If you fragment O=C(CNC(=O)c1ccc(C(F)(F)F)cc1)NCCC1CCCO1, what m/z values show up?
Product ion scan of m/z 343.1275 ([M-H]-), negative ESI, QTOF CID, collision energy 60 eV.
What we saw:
# over 30%
145.0274 [C7H4F3-]
# 5 to 30%
155.0331
# up to 5%
144.0243
Ion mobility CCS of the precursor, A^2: 177.0
